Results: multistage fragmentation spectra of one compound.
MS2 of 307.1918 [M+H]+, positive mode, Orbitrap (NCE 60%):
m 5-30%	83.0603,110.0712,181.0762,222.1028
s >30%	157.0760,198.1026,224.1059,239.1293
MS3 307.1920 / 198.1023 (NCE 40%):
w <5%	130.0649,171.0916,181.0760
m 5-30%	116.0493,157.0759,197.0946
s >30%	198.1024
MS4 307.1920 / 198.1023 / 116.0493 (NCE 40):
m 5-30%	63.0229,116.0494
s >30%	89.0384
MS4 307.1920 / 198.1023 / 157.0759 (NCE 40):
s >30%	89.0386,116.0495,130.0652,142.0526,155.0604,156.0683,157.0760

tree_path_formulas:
C19H23N4+, minus C7H11N gives C12H12N3+, minus C2H3N gives C10H9N2+
Determine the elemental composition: C19H22N4. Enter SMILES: Cc1cc(NC2CCCC2)n2nc(C)c(-c3ccccc3)c2n1.
